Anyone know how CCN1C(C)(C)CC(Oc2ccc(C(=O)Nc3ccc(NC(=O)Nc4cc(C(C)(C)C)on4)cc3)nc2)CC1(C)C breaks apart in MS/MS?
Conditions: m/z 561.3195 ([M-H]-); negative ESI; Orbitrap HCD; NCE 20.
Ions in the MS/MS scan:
tall (over 30%): 421.2227 561.3174
medium (5 to 30%): 139.0869 395.2430
